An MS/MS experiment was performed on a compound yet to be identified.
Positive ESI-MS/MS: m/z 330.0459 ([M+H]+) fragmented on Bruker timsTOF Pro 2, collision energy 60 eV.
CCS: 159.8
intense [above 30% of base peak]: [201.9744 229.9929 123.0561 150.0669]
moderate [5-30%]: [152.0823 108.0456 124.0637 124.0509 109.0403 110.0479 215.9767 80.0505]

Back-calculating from [M+H]+, 330.0459 - 1.0073 yields a neutral mass of 329.0386 Da.
The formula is C12H16BrN3O3 (+3.4 ppm, RDBE 6).
Breaking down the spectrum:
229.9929 C7H9BrN3O+, loss of C5H8O2
152.0823 C7H10N3O+, loss of C5H7BrO2
150.0669 C7H8N3O+, loss of C5H9BrO2
124.0509 C5H6N3O+, loss of C7H11BrO2
108.0456 C6H6NO+, loss of C6H11BrN2O2
Formula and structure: C12H16BrN3O3; c1nn(C)c(=O)c(Br)c1N1CCOC2(CCOC2)C1
